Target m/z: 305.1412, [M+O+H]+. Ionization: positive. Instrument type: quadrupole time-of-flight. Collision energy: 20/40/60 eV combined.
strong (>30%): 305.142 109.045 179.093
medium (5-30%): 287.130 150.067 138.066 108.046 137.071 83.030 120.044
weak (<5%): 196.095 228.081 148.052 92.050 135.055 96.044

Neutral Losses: H2O (water) to 287.130
Formula: C15H17FN4O
Smiles: c1(O)cc(C2CCN(Cc3cccc(F)c3)C2)nc(N)n1
